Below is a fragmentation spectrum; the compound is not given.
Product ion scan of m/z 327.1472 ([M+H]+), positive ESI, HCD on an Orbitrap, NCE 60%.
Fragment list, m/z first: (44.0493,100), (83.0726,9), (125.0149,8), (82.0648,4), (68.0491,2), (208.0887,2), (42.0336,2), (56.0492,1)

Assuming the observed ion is [M+H]+, M is 327.1472 - 1.0073 = 326.1399 Da.
Formula: C16H23ClN2O3, +0.6 ppm, RDBE 6 (one of 21 candidates at 5 ppm).
Product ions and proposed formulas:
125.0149 C7H6Cl+, loss of C9H18N2O3; chlorobenzyl
83.0726 C5H9N+, loss of C11H15ClNO3
82.0648 C5H8N+, loss of C11H16ClNO3
44.0493 C2H6N+, loss of C14H18ClNO3
All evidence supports C16H23ClN2O3 with the connectivity COC(=O)NCCOC(c1cccc(Cl)c1)C1CCCNC1.
